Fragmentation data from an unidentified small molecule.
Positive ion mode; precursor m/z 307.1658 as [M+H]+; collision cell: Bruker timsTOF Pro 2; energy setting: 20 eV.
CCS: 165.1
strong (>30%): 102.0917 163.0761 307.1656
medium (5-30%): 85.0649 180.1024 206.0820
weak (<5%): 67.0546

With [M+H]+ as the ion type, we get M = 307.1658 - 1.0073 = 306.1585.
Entry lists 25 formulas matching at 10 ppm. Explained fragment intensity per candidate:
C9H22N8O2S -0.4 ppm, 100%
C16H22N2O4 +1.8 ppm, 100%
C10H23N6O3P +5.2 ppm, 80%
C9H19FN8O3 +6.9 ppm, 100%
Tied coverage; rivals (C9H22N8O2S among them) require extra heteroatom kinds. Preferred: C16H22N2O4, +1.8 ppm, RDBE 7.
Explaining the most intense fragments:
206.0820 C11H12NO3+, loss of C5H11NO
180.1024 C10H14NO2+, loss of C6H9NO2
163.0761 C10H11O2+, loss of C6H12N2O2
102.0917 C5H12NO+, loss of C11H11NO3
85.0649 C5H9O+, loss of C11H14N2O3
Thus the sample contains 1-[2-(2,3-dihydro-1,4-benzodioxin-6-yl)ethyl]-3-[(oxolan-3-yl)methyl]urea (C16H22N2O4), drawn as O=C(NCCc1ccc2c(c1)OCCO2)NCC1CCOC1.
